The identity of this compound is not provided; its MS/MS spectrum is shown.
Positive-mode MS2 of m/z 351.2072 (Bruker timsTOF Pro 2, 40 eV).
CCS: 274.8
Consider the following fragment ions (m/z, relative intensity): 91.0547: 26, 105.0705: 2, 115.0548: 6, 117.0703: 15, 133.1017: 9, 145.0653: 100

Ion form [M+H]+; neutral M computed as 351.2072 - 1.0073 = 350.1999.
Neutral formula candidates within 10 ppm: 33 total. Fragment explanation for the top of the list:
C22H26N2O2 +1.4 ppm, 100%
C19H27FN2O3 -1.8 ppm, 100%
C20H31O3P -3.3 ppm, 100%
C21H31ClO2 -3.8 ppm, 100%
Candidates C22H26N2O2 and C20H31O3P explain the spectrum equally; C22H26N2O2 is correct (+1.4 ppm, RDBE 11).
Fragment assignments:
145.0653 C10H9O+, loss of C12H18N2O
133.1017 C10H13+, loss of C12H14N2O2
117.0703 C9H9+, loss of C13H18N2O2
115.0548 C9H7+, loss of C13H20N2O2
91.0547 C7H7+, loss of C15H20N2O2; benzyl/tropylium
Rough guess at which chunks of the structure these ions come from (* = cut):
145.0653 *C(=O)c1ccc2c(c1)CCC2
133.1017 *C(C)C(C)c1ccccc1
117.0703 *c1ccc2c(c1)CCC2
115.0548 *c1ccc2c(c1)CCC2
With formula C22H26N2O2, the structure that explains the spectrum is CC(NC(=O)CNC(=O)c1ccc2c(c1)CCC2)C(C)c1ccccc1.
